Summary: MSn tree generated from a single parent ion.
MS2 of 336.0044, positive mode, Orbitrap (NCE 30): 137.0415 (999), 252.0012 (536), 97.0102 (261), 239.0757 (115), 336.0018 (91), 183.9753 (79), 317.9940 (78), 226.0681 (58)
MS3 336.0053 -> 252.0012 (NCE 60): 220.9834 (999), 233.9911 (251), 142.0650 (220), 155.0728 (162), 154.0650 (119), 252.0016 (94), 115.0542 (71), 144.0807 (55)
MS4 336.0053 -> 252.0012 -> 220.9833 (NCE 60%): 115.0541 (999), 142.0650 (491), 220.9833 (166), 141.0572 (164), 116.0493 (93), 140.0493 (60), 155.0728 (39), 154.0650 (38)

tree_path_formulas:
C15H15BrNOS+ -(C4H4S)-> C11H11BrNO+ -(CH3O)-> C10H8BrN+
How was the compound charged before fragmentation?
[M+H]+
Formula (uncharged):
C15H14BrNOS
Assigned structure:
Brc1ccc2c(c1)C1OCCC1C(c1cccs1)N2
